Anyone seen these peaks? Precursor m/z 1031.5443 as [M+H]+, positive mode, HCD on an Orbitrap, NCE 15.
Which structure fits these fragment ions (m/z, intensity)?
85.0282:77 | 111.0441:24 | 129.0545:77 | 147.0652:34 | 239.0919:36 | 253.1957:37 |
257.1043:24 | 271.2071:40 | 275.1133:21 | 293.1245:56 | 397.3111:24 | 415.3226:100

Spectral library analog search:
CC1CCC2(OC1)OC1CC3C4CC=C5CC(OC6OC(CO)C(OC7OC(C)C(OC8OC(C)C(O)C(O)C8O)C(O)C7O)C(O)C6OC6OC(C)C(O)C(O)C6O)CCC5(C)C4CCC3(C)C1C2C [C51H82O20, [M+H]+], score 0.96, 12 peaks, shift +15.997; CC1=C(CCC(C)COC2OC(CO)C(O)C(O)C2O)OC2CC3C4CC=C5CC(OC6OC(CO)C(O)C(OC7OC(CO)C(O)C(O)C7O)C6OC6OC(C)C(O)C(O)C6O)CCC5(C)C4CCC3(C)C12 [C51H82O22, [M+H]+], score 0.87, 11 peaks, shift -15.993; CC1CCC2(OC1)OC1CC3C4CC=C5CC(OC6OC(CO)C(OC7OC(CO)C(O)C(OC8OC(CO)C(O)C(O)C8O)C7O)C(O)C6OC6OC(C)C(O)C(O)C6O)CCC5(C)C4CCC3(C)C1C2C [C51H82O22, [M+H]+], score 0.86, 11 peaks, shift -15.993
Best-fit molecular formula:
C51H82O21
Compound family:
Lipids and lipid-like molecules > Steroids and steroid derivatives > Steroidal glycosides
Biosynthetic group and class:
Terpenoids; Steroids; Furostane steroids
Functional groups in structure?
alcohol, glycoside, steroid-type tetracycle
Common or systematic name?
Pseudoprotodioscin
Identify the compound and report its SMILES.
C1C2OC(CCC(C)COC3OC(CO)C(O)C(O)C3O)=C(C)C2C2(C)CCC3C(CC=C4CC(OC5OC(CO)C(OC6OC(C)C(O)C(O)C6O)C(O)C5OC5OC(C)C(O)C(O)C5O)CCC43C)C12
